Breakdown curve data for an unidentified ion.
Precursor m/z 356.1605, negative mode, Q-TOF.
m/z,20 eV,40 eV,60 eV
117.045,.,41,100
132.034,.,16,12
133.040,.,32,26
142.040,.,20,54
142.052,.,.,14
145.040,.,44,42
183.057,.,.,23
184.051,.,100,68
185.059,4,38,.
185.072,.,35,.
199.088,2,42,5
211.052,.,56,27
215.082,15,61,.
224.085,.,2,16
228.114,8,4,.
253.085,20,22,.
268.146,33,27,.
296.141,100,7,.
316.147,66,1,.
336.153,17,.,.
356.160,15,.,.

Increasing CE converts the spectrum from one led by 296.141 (C17H18N3O2-) to one led by 117.045 (C7H5N2-).
Which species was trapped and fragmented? [M-H]-. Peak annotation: 336.153 C17H20F2N3O2-, 316.147 C17H19FN3O2-, 296.141 C17H18N3O2-, 268.146 C16H18N3O-, 215.082 C12H11N2O2-, 211.052 C12H7N2O2-, 199.088 C12H11N2O-, 185.072 C11H9N2O-. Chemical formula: C17H22F3N3O2. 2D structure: CC1CN(CC(=O)N(CC(F)(F)F)C(C)C)c2ccccc2NC1=O.
